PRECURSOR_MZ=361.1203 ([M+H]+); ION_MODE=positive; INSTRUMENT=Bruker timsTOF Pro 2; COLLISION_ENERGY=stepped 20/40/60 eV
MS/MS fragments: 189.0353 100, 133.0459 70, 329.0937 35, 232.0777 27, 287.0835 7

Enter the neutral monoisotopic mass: 360.1121
What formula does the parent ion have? C18H18FN2O5+
Top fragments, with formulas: 329.0937 C17H14FN2O4+, 287.0835 C15H12FN2O3+, 232.0777 C13H11FNO2+, 189.0353 C11H6FO2+, 133.0459 C9H6F+
Suggest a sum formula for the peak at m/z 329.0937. C17H14FN2O4+
In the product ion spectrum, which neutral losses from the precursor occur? CH4O (methanol) to 329.0937; C3H6O2 (C3H6O2 (methyl acetate or propionic acid)) to 287.0835
Formula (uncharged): C18H17FN2O5
Calculate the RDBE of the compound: 11
Which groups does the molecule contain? ester, amide, lactam, methoxy, benzene ring, piperazine, furan
Molecular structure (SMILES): COC(=O)CC1C(=O)NCCN1C(=O)c1ccc(-c2ccc(F)cc2)o1
